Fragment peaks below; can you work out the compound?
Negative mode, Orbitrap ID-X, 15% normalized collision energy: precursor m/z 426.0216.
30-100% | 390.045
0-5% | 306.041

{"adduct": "[M+Cl]-", "formula": "C16H16F3NO3S2", "smiles": "O=S(=O)(NCC(O)(c1cccs1)C1CC1)c1cccc(C(F)(F)F)c1"}
